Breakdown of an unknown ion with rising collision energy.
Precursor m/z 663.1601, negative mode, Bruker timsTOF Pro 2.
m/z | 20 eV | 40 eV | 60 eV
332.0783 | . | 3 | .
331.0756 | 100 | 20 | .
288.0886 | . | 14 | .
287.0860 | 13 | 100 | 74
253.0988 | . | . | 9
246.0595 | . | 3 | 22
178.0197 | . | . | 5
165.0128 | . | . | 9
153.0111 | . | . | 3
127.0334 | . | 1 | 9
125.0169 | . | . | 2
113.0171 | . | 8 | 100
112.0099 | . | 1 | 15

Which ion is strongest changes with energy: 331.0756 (C16H15N2O4S-) at the low end, 113.0171 (C4H5N2S-) at the high end.
Adduct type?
[2M-H]-
Top-ranked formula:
C16H16N2O4S
Which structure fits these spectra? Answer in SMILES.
COc1ccccc1C1CC1C(=O)NCc1nc(C(=O)O)cs1
